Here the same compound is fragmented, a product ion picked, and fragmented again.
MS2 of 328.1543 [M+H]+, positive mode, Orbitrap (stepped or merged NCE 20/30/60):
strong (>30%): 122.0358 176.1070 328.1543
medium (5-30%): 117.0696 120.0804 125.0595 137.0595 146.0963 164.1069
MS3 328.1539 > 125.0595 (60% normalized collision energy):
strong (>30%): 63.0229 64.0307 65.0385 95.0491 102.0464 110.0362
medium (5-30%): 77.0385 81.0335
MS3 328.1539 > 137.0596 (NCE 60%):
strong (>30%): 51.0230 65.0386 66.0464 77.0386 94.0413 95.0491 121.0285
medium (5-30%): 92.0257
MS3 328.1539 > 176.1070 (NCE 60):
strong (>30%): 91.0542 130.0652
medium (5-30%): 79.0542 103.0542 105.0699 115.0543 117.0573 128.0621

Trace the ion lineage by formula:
C19H22NO4+ -(C12H13NO2)-> C7H9O2+
C19H22NO4+ -(C11H13NO2)-> C8H9O2+
C19H22NO4+ -(C8H8O3)-> C11H14NO+
1. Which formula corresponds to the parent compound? C19H21NO4
2. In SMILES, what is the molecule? COc1ccccc1OCC(=O)N1CCOC(c2ccccc2)C1
